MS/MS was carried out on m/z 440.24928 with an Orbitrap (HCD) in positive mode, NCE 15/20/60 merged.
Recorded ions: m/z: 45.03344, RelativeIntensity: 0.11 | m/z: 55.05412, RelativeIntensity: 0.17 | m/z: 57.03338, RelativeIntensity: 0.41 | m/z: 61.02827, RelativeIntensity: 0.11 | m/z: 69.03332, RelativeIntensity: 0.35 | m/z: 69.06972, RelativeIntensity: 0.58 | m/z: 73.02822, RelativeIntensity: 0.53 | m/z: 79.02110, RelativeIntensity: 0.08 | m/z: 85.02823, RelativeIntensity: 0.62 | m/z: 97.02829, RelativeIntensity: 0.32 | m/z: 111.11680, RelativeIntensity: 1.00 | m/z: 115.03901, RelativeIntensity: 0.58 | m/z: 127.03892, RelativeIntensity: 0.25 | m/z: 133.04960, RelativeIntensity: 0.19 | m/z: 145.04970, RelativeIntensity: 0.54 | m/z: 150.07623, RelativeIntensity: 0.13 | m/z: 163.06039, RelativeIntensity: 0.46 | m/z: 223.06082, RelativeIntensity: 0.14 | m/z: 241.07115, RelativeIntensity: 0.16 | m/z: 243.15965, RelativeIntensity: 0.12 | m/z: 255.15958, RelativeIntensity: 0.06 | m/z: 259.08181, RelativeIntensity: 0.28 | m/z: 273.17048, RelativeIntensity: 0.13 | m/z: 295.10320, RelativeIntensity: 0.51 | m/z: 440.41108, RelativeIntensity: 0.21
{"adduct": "[M+NH4]+", "formula": "C19H34O10", "precursor_ion": "C19H38NO10+", "fragments": "145.04970 C6H9O4+; 115.03901 C5H7O3+; 111.11680 C8H15+; 85.02823 C4H5O2+; 69.06972 C5H9+", "class": "Lipids and lipid-like molecules > Fatty Acyls > Fatty acyl glycosides", "smiles": "C=CC(CCCCC)OC1OC(COC2OCC(O)C(O)C2O)C(O)C(O)C1O", "name": "1-Octen-3-yl primeveroside", "reported_from": "Sedum sarmentosum, Trifolium subterraneum, Trifolium resupinatum, Barleria strigosa and others"}
